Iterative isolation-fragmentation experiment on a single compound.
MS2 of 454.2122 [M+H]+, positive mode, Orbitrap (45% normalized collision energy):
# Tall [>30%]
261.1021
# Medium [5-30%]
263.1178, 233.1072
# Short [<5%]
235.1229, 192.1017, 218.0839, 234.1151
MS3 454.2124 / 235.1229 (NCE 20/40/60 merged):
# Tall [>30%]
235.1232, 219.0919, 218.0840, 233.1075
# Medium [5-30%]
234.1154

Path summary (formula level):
C28H28N3O3+, minus C12H13NO3 gives C16H15N2+
Question: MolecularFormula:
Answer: C28H27N3O3
Question: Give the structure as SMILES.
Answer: COc1cc2c(cc1OC)CN(C(=O)C=Cc1c(-c3ccccc3)n(C)c3ncccc13)CC2
Question: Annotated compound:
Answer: SIS3 free base
